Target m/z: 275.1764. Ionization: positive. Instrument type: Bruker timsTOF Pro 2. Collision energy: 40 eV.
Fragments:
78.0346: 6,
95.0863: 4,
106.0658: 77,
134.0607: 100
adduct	[M+H]+
formula	C16H22N2O2
groups	amide; pyridine
smiles	O=C(CCc1ccccn1)NCC12CCCC1OCC2
